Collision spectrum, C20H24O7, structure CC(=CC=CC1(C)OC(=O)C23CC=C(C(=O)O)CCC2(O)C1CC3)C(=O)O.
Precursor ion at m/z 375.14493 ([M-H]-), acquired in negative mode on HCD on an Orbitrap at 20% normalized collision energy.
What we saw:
44.99764:100[CHO2-] 89.02379:20 153.05484:65[C8H9O3-] 154.06272:17[C8H10O3-] 179.05527:23 269.15352:15[C18H21O2-] 287.16438:33[C18H23O3-] 375.14631:14
